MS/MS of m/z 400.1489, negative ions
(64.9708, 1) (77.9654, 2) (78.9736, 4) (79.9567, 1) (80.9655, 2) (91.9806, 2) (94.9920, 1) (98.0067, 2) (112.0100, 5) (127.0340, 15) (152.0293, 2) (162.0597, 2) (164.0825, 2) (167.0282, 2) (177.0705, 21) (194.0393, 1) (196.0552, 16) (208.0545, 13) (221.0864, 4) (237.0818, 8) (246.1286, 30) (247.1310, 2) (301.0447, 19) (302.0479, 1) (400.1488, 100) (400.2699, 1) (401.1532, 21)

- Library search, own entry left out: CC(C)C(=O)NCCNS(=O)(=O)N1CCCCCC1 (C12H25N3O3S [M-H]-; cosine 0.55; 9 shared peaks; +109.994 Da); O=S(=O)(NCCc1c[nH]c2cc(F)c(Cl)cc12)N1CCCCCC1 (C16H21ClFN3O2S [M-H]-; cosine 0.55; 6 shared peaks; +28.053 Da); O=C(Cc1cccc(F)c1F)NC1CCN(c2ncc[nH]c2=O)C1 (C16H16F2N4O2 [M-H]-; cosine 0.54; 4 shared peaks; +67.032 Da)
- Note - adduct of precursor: [M-H]-
- Neutral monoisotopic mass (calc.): 401.1555
- Formula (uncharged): C16H27N5O3S2
- Any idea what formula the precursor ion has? C16H26N5O3S2-
- Major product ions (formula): 301.0447 C10H13N4O3S2-, 246.1286 C10H20N3O2S-, 196.0552 C8H10N3OS-, 177.0705 C6H13N2O2S-, 127.0340 C5H7N2S-
- Candidate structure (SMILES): CNc1snc(C)c1C(=O)N1CCN(S(=O)(=O)N2CCCCCC2)CC1
- Which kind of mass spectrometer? Bruker timsTOF Pro 2
- Energy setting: 20/40/60 eV combined
- Collision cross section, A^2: 194.7
